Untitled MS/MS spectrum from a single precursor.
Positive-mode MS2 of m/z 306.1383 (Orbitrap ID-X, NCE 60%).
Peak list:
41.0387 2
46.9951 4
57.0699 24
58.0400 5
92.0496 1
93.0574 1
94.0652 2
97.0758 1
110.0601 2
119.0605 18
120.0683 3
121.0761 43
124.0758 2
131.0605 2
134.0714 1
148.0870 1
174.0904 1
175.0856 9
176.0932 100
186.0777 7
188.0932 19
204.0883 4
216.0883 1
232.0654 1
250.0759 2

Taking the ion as [M+H]+, the neutral mass is 306.1383 - 1.0073 = 305.1310 Da.
5 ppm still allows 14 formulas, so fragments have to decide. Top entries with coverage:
C14H19N5OS 0.0 ppm, 100%
C11H20FN5O2S -3.8 ppm, 43%
C9H14F3N9 -4.6 ppm, 83%
Flag: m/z 204.0883 has no C9H14F3N9-derived formula; C14H19N5OS gives C9H10N5O+.
Consensus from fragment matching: C14H19N5OS (0.0 ppm error, RDBE 8).
With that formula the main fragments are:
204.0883 C9H10N5O+, loss of C5H10S
188.0932 C9H10N5+, loss of C5H10OS
186.0777 C9H8N5+, loss of C5H12OS
176.0932 C8H10N5+, loss of C6H10OS
57.0699 C4H9+, loss of C10H11N5OS; butyl cation
46.9951 CH3S+, loss of C13H17N5O
Fragment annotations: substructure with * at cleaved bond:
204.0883 *C(=O)Nc1n[nH]c(-c2cccc(C)n2)n1
176.0932 *Nc1n[nH]c(-c2cccc(C)n2)n1
57.0699 *C(C)(C)C
Result: 2-(tert-butylsulfanyl)-N-[5-(6-methylpyridin-2-yl)-4H-1,2,4-triazol-3-yl]acetamide | C14H19N5OS | Cc1cccc(-c2nc(NC(=O)CSC(C)(C)C)n[nH]2)n1
